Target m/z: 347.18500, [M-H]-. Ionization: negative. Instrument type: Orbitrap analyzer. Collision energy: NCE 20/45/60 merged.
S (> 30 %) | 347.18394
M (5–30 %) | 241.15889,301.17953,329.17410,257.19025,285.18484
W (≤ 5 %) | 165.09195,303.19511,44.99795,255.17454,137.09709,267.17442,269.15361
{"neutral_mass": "348.1937", "precursor_ion": "C20H27O5-", "fragments": "329.17410 C20H25O4-; 301.17953 C19H25O3-; 241.15889 C17H21O-", "formula": "C20H28O5", "rdbe": "7", "class": "Lipids and lipid-like molecules > Prenol lipids > Terpene lactones", "groups": "carboxylic acid, lactone, alcohol", "smiles": "O=C(O)C12CC(=C)C(CCC1C1(C)CCCC3(C)C(=O)OC(O)C31)C2"}
